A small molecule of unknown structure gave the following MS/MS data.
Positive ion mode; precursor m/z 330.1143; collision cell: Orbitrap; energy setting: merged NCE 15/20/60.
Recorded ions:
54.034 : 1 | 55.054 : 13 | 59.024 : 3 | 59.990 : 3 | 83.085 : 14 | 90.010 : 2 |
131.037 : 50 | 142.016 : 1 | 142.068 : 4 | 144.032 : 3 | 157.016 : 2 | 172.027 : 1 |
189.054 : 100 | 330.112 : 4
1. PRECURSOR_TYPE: [M+H]+
2. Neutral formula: C13H20ClN5OS
3. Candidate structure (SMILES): Cc1nn(C)c(C(=O)NNC(=S)NC2CCCCC2)c1Cl
4. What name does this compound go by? 2-[(4-chloro-1,3-dimethyl-1H-pyrazol-5-yl)carbonyl]-N-cyclohexylhydrazinecarbothioamide
